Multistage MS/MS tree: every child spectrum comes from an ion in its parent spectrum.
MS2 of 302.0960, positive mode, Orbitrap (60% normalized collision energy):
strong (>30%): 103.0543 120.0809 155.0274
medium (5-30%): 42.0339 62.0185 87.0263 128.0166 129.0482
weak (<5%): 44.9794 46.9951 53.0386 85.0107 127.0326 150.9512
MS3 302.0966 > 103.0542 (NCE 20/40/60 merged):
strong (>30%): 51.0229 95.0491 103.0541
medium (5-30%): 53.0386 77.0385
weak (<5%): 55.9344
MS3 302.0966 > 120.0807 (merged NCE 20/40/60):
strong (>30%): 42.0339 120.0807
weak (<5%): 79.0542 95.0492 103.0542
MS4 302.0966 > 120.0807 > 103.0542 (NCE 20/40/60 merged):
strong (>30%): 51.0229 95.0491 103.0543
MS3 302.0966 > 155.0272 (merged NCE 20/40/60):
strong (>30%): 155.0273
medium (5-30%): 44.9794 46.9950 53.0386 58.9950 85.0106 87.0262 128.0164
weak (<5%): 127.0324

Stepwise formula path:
C15H16N3O2S+ -(C7H9N3O2S)-> C8H7+
C15H16N3O2S+ -(C7H6N2O2S)-> C8H10N+ -(H3N)-> C8H7+
C15H16N3O2S+ -(C9H9NO)-> C6H7N2OS+
ADDUCT	[M+H]+
FORMULA	C15H15N3O2S
SMILES	Cc1nc(N2C(=O)NC(C)(c3ccccc3)C2=O)sc1C
